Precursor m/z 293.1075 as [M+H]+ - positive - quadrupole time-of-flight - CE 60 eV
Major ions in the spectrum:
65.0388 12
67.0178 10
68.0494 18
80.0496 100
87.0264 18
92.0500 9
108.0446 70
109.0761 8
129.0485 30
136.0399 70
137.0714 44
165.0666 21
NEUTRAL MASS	292.0994
FORMULA	C13H16N4O2S
GROUPS	amide; thiazole
SMILES	Cc1nn(C)c(=O)c(C(=O)Nc2nc(C)c(C)s2)c1C
